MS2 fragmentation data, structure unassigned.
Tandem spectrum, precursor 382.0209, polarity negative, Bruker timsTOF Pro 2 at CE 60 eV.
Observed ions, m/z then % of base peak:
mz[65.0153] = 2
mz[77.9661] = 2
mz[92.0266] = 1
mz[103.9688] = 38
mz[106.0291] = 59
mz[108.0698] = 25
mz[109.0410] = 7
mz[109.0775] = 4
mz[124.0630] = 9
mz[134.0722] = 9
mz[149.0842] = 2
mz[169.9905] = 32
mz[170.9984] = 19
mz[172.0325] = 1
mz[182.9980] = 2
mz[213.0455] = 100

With [M-H]- as the ion type, we get M = 382.0209 + 1.0073 = 383.0282.
Formula: C14H14ClN5O2S2, +1.1 ppm, RDBE 10 (one of 176 candidates at 10 ppm).
Main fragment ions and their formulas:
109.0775 C6H9N2-, loss of C8H4ClN3O2S2
108.0698 C6H8N2-, loss of C8H5ClN3O2S2
These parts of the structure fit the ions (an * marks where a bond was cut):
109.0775 *c1cn(C(C)C)cn1
108.0698 *c1cn(C(C)C)cn1
It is N-[3-(2-chlorophenyl)-1,2,4-thiadiazol-5-yl]-1-(propan-2-yl)-1H-imidazole-4-sulfonamide, C14H14ClN5O2S2; SMILES string CC(C)n1cnc(S(=O)(=O)Nc2nc(-c3ccccc3Cl)ns2)c1.
